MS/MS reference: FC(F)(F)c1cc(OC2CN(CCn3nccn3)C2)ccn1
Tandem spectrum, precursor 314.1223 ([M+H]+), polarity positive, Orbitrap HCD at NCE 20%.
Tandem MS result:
82.0650   57 "C5H8N+"; 151.0977   100 "C7H11N4+"; 245.0896   7 "C11H12F3N2O+"; 314.1222   3 "C13H15F3N5O+"
